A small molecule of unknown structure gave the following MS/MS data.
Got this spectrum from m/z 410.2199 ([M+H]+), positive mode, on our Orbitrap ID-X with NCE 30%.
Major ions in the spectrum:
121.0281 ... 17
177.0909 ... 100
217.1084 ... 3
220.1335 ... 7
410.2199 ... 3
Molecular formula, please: C22H27N5O3
Suggested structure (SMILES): CCCCOc1ccc(C(=O)NCCn2nc(-n3nc(C)cc3C)ccc2=O)cc1
